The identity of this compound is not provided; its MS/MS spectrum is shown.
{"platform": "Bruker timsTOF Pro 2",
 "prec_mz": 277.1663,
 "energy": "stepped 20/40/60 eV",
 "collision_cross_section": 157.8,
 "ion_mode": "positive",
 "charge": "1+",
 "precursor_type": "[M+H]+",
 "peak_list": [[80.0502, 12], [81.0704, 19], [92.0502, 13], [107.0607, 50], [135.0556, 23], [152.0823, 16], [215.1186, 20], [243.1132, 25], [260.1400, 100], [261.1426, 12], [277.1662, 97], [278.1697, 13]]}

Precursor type [M+H]+; M(neutral) = 277.1663 - 1.0073 = 276.1590 Da.
Candidate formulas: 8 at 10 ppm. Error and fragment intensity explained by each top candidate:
C14H20N4O2 +1.4 ppm, 84%
C9H21ClN8 +4.5 ppm, 56%
C9H20F4N4O +6.2 ppm, 33%
Peak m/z 215.1186 is consistent with C13H15N2O+, a subformula of C14H20N4O2 but not of C9H21ClN8.
Fragment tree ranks C14H20N4O2 first (+1.4 ppm, RDBE 7).
Product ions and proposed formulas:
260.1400 C14H18N3O2+, loss of ammonia (H3N)
243.1132 C14H15N2O2+, loss of H6N2
215.1186 C13H15N2O+, loss of CH6N2O
135.0556 C7H7N2O+, loss of C7H14N2O
107.0607 C6H7N2+, loss of C8H14N2O2
These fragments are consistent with 5-({2-[(1R,3S)-3-aminocyclopentyl]acetamido}methyl)pyridine-2-carboxamide, C14H20N4O2 (O=C(CC1CCC(N)C1)NCc1ccc(C(N)=O)nc1).
